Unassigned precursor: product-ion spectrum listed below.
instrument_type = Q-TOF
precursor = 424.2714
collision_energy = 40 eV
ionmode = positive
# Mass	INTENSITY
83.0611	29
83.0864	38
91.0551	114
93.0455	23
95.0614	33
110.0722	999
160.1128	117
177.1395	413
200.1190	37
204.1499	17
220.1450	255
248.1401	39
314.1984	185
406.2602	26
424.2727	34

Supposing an [M+H]+ ion, M works out to 424.2714 - 1.0073 = 423.2641 Da.
The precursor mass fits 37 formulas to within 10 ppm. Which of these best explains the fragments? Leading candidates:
C21H34FN5O3 -1.1 ppm, 82%
C24H33N5O2 +1.6 ppm, 90%
C22H38N3O3P -2.3 ppm, 89%
C23H38ClN3O2 -2.7 ppm, 81%
C21H37N5O2S -6.3 ppm, 82%
Rather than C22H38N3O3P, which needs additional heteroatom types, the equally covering C24H33N5O2 is selected (+1.6 ppm, RDBE 11).
Breaking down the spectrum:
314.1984 C17H24N5O+, loss of C7H10O
220.1450 C12H18N3O+, loss of C12H16N2O
177.1395 C11H17N2+, loss of C13H17N3O2
160.1128 C11H14N+, loss of C13H20N4O2
110.0722 C5H8N3+, loss of C19H26N2O2; histidine immonium
The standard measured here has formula C24H33N5O2 and structure C1CCCC(C(=O)NC(Cc2c[nH]cn2)C(=O)NC2CCN(Cc3ccccc3)C2)C1.
Other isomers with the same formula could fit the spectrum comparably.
